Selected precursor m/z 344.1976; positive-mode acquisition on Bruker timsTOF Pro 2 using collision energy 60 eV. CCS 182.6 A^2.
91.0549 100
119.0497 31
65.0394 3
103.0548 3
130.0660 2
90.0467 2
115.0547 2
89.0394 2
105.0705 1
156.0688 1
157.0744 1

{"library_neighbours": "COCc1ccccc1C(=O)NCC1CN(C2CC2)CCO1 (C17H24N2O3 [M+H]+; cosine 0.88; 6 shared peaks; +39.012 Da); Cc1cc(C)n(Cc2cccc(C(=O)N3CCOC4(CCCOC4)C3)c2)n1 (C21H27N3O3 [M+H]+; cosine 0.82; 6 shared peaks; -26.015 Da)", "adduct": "[M+H]+", "neutral_mass": "343.1896", "formula": "C19H25N3O3", "fragments": "119.0497 C8H7O+, 91.0549 C7H7+, 65.0394 C5H5+", "smiles": "COCC1CN(C(=O)c2cccc(Cn3ccnc3)c2)CC(C)(C)O1"}
